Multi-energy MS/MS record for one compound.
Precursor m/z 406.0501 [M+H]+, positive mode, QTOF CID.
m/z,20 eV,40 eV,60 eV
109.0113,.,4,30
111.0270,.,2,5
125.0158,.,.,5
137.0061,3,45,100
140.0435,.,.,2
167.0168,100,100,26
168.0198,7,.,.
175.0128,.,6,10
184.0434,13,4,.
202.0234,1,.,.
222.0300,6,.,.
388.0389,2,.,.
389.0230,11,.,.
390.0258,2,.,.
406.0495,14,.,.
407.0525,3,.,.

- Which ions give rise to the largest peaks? 389.0230 C17H13ClF3O3S+
- Formula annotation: C17H15ClF3NO3S
- Propose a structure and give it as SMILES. O=C(NC(CO)c1ccc(Cl)cc1C(F)(F)F)c1cc2c(s1)CCOC2
